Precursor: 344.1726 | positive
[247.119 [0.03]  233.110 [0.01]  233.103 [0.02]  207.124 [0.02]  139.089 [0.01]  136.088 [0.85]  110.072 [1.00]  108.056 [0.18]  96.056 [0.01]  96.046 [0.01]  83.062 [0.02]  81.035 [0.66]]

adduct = [M+H]+
formula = C17H21N5O3
fragments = 247.119 C12H15N4O2+; 136.088 C7H10N3+; 110.072 C5H8N3+; 108.056 C5H6N3+; 81.035 C5H5O+
smiles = CC(NC(=O)C1CC(=O)N(Cc2ccco2)C1)c1nnc2n1CCC2
instrument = Bruker timsTOF Pro 2
collision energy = 60 eV
ccs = 173.8
